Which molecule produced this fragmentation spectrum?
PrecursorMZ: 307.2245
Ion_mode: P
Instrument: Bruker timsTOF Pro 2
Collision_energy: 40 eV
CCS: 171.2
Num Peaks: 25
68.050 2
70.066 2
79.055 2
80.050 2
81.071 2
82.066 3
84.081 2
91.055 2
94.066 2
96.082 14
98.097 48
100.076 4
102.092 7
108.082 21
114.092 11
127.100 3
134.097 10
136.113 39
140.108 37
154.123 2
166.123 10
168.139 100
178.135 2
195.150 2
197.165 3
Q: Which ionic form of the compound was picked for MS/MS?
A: [M+H]+
Q: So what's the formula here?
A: C15H26N6O
Q: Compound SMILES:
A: COC1CCN(C2CCCC2NCc2nnnn2C2CC2)C1
